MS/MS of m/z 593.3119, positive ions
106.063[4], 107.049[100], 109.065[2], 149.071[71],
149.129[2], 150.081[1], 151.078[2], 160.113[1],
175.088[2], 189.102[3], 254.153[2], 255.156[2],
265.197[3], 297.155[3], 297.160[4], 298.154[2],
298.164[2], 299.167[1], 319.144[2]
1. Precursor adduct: [2M+H]+
2. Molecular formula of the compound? C18H20N2O2
3. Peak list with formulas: 297.160 C18H21N2O2+, 149.071 C8H9N2O+, 107.049 C7H7O+
4. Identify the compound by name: 6-{[4-(4-hydroxyphenyl)butan-2-yl]amino}-2,3-dihydro-1H-isoindol-1-one
5. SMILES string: c1(O)ccc(CCC(C)Nc2ccc3c(c2)C(=O)NC3)cc1
6. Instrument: Bruker timsTOF Pro 2
7. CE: 60 eV
8. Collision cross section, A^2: 237.9
